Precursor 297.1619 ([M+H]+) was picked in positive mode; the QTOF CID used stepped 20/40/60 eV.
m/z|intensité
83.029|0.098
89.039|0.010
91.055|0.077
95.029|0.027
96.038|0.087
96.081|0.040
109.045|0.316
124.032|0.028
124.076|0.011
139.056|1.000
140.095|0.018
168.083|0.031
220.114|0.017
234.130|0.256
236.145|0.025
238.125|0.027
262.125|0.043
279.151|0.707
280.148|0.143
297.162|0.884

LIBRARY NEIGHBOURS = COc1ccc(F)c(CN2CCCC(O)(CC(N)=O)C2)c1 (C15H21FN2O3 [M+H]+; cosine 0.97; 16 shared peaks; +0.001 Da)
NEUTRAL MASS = 296.1536
FORMULA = C15H21FN2O3
NEUTRAL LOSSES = H2O (water) to 279.151
RDBE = 6
SMILES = NC(=O)CC1(O)CCCN(Cc2cc(F)cc(OC)c2)C1
